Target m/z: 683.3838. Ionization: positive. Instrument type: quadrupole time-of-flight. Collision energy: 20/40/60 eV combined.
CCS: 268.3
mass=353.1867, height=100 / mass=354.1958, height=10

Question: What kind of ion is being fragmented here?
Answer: [2M+Na]+
Question: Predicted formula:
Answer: C16H30N2O3S
